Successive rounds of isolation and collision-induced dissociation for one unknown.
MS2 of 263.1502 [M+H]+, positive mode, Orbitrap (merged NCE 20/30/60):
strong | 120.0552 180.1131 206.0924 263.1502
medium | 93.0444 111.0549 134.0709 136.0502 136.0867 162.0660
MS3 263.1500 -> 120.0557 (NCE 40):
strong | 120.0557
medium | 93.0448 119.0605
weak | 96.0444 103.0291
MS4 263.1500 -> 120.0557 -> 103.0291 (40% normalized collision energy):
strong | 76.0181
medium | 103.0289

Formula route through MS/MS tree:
C13H19N4O2+ -(C7H13NO2)-> C6H6N3+ -(H3N)-> C6H3N2+
formula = C13H18N4O2
smiles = O=C(Nc1cccnc1N1CCOCC1)NC1CC1
